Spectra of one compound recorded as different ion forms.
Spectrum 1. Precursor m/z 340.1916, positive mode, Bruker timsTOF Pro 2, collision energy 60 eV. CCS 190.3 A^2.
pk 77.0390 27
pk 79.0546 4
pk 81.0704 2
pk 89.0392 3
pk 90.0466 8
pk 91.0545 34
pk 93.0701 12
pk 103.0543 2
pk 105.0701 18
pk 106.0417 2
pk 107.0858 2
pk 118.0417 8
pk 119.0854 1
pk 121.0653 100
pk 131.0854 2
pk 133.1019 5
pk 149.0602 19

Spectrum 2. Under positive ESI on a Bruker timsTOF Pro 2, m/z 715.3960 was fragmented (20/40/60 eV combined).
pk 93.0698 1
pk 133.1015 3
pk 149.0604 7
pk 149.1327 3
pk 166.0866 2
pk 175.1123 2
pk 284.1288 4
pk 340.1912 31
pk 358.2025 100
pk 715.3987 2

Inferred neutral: 357.1949 from 340.1916 as [M+H-H2O]+, 357.1944 from 715.3960 as [2M+H]+
What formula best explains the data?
C21H27NO4
Give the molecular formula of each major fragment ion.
from the [2M+H]+ precursor, 358.2025 C21H28NO4+, 340.1912 C21H26NO3+, 284.1288 C17H18NO3+, 149.0604 C9H9O2+
2D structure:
c1cc(CNC(=O)CC23CC4CC(CC(O)(C4)C2)C3)ccc1C(=O)OC
